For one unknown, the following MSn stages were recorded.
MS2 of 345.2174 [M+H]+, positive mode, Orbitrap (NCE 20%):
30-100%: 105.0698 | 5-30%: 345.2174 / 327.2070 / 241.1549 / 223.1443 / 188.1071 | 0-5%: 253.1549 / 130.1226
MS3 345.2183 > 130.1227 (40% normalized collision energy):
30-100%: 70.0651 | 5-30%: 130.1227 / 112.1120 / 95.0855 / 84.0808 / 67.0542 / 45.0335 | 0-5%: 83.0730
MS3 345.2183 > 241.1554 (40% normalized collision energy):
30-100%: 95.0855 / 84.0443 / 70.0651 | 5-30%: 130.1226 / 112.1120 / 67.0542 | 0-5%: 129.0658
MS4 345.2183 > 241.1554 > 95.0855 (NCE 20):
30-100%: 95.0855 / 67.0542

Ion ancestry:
C20H29N2O3+ -(C13H13NO2)-> C7H16NO+
C20H29N2O3+ -(C8H8)-> C12H21N2O3+ -(C5H10N2O3)-> C7H11+
1. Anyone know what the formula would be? C20H28N2O3
2. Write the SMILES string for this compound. C1CC(CC(C)O)N(C(=O)C2CCC(=O)N2Cc2ccc(C)cc2)C1
